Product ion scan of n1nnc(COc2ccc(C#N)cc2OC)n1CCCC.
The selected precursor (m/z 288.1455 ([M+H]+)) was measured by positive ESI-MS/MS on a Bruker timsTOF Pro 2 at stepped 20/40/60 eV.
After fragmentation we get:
Mass;norm. int.;annotation
85.0515;17;C2H5N4+
98.0594;7;
107.0370;5;C4H3N4+
112.0750;28;
125.0831;9;C5H9N4+
135.0323;16;
140.1061;4;
146.0247;56;C8H4NO2+
147.0321;69;
149.0485;17;
150.0560;45;C8H8NO2+
162.0559;44;C9H8NO2+
189.0668;100;
232.0835;22;C10H10N5O2+
245.1291;12;
288.1464;41;C14H18N5O2+
